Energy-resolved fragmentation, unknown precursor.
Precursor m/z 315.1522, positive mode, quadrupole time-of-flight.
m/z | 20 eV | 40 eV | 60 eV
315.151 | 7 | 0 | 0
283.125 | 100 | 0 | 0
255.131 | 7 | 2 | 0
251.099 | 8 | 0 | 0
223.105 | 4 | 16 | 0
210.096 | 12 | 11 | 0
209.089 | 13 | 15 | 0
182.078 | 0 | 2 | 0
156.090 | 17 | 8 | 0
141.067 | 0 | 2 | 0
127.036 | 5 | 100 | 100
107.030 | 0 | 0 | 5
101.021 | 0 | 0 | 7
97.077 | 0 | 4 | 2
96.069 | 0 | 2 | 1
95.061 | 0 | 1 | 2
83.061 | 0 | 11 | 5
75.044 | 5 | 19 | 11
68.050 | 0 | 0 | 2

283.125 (C14H17F2N2O2+) is most intense at low collision energy but is overtaken by 127.036 (C7H5F2+) at high collision energy.
1. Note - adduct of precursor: [M+H]+
2. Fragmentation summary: 283.125 C14H17F2N2O2+; 223.105 C12H13F2N2+; 209.089 C11H11F2N2+; 156.090 C7H12N2O2+; 127.036 C7H5F2+; 83.061 C4H7N2+; 75.044 C3H7O2+
3. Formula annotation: C15H20F2N2O3
4. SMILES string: COC(OC)C(=O)N1CCN(Cc2c(F)cccc2F)CC1
5. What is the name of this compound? 1-{4-[(2,6-difluorophenyl)methyl]piperazin-1-yl}-2,2-dimethoxyethan-1-one
